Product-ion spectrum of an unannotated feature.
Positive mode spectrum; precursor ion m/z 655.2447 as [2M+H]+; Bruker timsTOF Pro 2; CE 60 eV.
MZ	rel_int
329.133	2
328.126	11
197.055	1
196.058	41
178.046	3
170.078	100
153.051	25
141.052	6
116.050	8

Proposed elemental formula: C18H15F2N3O. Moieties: nitrile; urea; benzene ring; aryl fluoride. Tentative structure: N#Cc1cccc(CNC(=O)N2CCc3c(F)ccc(F)c3C2)c1.
